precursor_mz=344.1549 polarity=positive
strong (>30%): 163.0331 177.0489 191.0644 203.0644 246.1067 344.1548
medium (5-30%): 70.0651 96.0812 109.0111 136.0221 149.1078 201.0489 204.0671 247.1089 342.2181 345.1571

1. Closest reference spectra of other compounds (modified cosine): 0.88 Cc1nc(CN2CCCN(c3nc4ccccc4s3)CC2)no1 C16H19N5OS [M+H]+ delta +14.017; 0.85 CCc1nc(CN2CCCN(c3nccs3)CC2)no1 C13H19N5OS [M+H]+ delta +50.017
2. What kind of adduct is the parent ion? [M+H]+
3. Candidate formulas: C12H24F2N3O4P (+1.1 ppm), C17H21N5OS (+2.7 ppm), C13H21N5O6 (-4.5 ppm), C11H24Cl2FN7 (+6.4 ppm), C19H22ClN3O (+7.2 ppm); 50 CHNOPSFCl formulas within 10 ppm
4. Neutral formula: C17H21N5OS
5. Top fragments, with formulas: 246.1067 C13H16N3S+; 203.0644 C11H11N2S+; 201.0489 C11H9N2S+; 191.0644 C10H11N2S+; 177.0489 C9H9N2S+; 163.0331 C8H7N2S+; 136.0221 C7H6NS+; 70.0651 C4H8N+
6. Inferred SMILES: CCc1nc(CN2CCCN(c3nc4ccccc4s3)CC2)no1
7. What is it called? 2-{4-[(5-ethyl-1,2,4-oxadiazol-3-yl)methyl]-1,4-diazepan-1-yl}-1,3-benzothiazole
8. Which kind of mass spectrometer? Bruker timsTOF Pro 2
9. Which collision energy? stepped 20/40/60 eV
10. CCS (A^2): 177.1
